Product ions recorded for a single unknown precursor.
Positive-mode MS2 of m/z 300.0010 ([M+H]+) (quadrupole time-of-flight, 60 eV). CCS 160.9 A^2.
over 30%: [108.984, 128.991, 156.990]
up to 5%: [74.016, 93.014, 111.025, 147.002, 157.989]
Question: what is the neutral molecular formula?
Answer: C11H7ClFN3O2S
Question: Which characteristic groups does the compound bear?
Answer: amide, benzene ring, thiazole, aryl fluoride, aryl chloride
Question: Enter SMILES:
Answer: NC(=O)c1cnc(NC(=O)c2ccc(F)cc2Cl)s1
